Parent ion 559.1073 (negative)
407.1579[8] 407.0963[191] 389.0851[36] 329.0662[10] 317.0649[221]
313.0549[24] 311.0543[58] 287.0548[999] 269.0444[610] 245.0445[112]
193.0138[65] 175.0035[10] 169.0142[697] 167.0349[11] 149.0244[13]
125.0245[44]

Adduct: [M-H]-
Neutral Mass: 560.1166
Formula: C26H24O14
Diagnostic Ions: 169.0142 = gallate
Smiles: O=C(OC1C(c2c(O)cc(O)c(C(=O)c3ccc(O)cc3)c2O)OC(CO)C(O)C1O)c1cc(O)c(O)c(O)c1
Instrument: Orbitrap ID-X
Collision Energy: NCE 30
